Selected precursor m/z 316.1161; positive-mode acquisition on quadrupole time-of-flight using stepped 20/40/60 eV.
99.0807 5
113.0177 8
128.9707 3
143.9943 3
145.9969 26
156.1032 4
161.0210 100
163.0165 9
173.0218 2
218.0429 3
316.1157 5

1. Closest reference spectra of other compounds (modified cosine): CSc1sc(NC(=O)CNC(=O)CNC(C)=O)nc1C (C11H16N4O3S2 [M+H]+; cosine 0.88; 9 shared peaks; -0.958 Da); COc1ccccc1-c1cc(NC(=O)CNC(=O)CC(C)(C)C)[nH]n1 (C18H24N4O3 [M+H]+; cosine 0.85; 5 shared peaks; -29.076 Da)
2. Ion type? [M+H]+
3. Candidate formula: C13H21N3O2S2
4. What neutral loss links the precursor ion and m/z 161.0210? C8H13NO2
5. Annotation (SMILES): c1(C)nc(NC(=O)CNC(=O)CC(C)(C)C)sc1SC
